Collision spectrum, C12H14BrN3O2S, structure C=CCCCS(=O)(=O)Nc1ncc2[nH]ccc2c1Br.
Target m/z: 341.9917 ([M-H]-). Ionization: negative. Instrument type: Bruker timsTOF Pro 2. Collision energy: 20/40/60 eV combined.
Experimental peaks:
1) 341.9924, 100 (C12H13BrN3O2S-)
2) 208.9597, 95
3) 133.0319, 54 (C5H9O2S-)
4) 78.9197, 50 (Br-)
5) 146.0364, 9
6) 63.9622, 3 (O2S-)
